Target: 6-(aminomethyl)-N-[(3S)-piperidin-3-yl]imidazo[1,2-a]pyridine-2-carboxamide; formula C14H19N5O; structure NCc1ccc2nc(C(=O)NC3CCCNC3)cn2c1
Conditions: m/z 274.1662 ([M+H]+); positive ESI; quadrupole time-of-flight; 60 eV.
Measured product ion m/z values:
84.0813 Th, 67
92.0499 Th, 100
118.0527 Th, 20
119.0606 Th, 93
130.0527 Th, 24
158.0482 Th, 22
174.0665 Th, 85
175.0507 Th, 38
